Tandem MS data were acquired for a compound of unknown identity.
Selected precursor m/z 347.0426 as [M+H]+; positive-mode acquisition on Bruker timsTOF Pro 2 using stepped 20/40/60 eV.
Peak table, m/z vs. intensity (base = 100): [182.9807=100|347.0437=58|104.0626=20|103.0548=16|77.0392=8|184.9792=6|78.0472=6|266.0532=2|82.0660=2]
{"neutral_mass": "346.0351", "precursor_ion": "C13H20BrN2O2S+", "fragments": "182.9807 C8H8Br+, 104.0626 C8H8+, 103.0548 C8H7+", "diagnostic_ions": "77.0392 = phenyl", "formula": "C13H19BrN2O2S", "rdbe": "5", "groups": "tertiary amine; sulfonamide; benzene ring; piperidine; aryl bromide", "smiles": "Cc1cccc(CN2CCC(S(N)(=O)=O)CC2)c1Br"}
